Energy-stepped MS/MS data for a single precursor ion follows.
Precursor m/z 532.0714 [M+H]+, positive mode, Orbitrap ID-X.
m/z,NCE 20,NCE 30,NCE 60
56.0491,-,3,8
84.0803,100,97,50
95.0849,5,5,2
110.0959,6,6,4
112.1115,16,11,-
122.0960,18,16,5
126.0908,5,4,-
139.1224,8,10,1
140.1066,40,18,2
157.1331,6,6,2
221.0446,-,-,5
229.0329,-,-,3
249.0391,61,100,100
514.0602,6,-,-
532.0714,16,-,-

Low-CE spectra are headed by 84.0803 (C5H10N+); high-CE spectra are headed by 249.0391 (C13H6F3NO+).
- Give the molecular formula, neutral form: C21H21F3IN3O2
- SMILES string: O=C(c1ccc(F)c(F)c1Nc1ccc(I)cc1F)N1CC(O)(C2CCCCN2)C1
- Name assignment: Cobimetinib
